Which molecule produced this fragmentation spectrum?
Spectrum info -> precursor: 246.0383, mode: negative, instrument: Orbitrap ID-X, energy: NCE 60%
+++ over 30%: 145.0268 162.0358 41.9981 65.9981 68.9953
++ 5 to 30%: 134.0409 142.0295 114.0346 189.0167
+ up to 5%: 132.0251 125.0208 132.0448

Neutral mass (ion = [M-H]-): 246.0383 + 1.0073 = 247.0456 Da.
Exam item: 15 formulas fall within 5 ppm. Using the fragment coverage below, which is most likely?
C10H8F3NO3 -0.2 ppm, 96%
C5H14FN3O3S2 -2.0 ppm, 77%
C5H9ClF3N5O +3.3 ppm, 57%
C13H7F2NO2 +4.4 ppm, 59%
C13H10FNOS -4.6 ppm, 59%
m/z 68.9953: CF3- (C10H8F3NO3); unassigned (C5H14FN3O3S2).
Fragments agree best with C10H8F3NO3, which has 6 rings plus double bonds and a -0.2 ppm error.
Diagnostic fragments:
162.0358 C9H5FNO-, loss of CH2F2O2
145.0268 C7H4F3-, loss of C3H3NO3
142.0295 C9H4NO-, loss of CH3F3O2
114.0346 C8H4N-, loss of C2H3F3O3
68.9953 CF3-, loss of C9H7NO3
65.9981 C3NO-, loss of C7H7F3O2
41.9981 CNO-, loss of C9H7F3O2; cyanate
Cleaved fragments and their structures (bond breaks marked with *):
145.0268 *c1ccccc1C(F)(F)F
68.9953 *C(F)(F)F
Verdict: O=C(NCC(=O)O)c1ccccc1C(F)(F)F (formula C10H8F3NO3).
